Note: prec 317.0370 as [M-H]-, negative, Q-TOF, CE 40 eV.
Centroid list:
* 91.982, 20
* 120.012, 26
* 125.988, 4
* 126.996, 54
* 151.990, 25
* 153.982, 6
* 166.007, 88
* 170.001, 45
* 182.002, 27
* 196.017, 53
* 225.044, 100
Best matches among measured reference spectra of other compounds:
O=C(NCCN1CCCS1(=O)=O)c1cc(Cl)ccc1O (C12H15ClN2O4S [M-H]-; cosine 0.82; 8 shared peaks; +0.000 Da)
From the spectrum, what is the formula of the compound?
C12H15ClN2O4S
Identify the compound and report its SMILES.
O=C(NCCN1CCCS1(=O)=O)c1ccc(O)c(Cl)c1
